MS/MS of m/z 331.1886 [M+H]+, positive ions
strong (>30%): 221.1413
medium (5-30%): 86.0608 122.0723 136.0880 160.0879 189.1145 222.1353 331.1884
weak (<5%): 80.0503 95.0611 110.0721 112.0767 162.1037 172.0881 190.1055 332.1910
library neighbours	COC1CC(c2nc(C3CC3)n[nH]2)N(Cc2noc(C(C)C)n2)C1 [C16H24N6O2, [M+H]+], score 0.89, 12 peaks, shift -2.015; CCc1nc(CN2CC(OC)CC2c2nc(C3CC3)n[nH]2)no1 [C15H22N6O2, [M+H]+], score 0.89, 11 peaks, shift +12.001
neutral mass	330.1804
formula	C16H22N6O2
precursor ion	C16H23N6O2+
groups	methoxy; tertiary amine; pyrrolidine
smiles	COC1CC(c2nc(C3CC3)n[nH]2)N(Cc2noc(C3CC3)n2)C1
instrument	Bruker timsTOF Pro 2
collision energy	stepped 20/40/60 eV
ccs	181.7
